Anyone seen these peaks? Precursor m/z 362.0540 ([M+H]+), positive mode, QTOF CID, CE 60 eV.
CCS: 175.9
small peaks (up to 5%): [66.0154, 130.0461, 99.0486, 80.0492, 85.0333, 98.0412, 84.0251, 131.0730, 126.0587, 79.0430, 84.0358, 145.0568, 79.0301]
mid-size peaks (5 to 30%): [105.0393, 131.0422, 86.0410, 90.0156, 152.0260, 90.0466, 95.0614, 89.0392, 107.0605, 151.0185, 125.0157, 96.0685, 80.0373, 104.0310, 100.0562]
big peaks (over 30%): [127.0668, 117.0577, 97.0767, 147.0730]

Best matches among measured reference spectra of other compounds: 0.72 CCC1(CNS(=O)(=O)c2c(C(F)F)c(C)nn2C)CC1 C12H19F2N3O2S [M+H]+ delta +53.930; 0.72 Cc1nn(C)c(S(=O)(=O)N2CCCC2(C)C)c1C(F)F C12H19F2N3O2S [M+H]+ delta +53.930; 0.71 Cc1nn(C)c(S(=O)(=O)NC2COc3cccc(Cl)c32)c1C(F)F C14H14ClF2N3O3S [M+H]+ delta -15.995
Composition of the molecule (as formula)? C14H14ClF2N3O2S
Assigned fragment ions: 127.0668 C6H8FN2+; 117.0577 C8H7N+; 97.0767 C5H9N2+
What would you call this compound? 4-chloro-2-{[4-(difluoromethyl)-1,3-dimethyl-1H-pyrazol-5-yl]sulfonyl}-2,3-dihydro-1H-isoindole
Identify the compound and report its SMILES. Cc1nn(C)c(S(=O)(=O)N2Cc3cccc(Cl)c3C2)c1C(F)F
